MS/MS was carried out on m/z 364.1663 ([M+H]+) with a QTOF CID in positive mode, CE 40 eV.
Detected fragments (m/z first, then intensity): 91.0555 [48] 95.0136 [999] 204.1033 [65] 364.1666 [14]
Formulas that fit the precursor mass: C21H21N3O3 (+2.0 ppm), C18H25N3O3S (-7.3 ppm), C11H25N9OS2 (-9.2 ppm); 71 CHNOPSFCl formulas within 10 ppm
So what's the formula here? C21H21N3O3
Which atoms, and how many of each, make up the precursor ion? C21H22N3O3+
Fragment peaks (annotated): 204.1033 C12H14NO2+; 95.0136 C5H3O2+; 91.0555 C7H7+
Any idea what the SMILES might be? O=C(c1ccoc1)N1CC2CCCC2(c2nc(Cc3ccccc3)no2)C1
